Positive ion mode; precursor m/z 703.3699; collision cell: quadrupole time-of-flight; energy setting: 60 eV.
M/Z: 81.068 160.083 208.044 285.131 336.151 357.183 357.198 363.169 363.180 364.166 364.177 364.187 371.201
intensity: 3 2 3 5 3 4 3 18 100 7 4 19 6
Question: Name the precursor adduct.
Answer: [2M+Na]+
Question: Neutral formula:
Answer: C19H24N4O2
Question: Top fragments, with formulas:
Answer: 363.180 C19H24N4NaO2+
Question: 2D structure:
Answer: O=C(Nc1cnn(-c2ccccc2)c1)N1CCC(OC2CCC2)CC1
Question: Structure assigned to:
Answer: 4-cyclobutoxy-N-(1-phenyl-1H-pyrazol-4-yl)piperidine-1-carboxamide
